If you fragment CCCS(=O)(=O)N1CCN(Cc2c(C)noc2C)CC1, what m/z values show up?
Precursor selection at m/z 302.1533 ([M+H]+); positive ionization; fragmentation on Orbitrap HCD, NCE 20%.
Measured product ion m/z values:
68.0494	9
83.0602	2
110.0598	100
191.0850	4
193.1007	17
302.1534	7
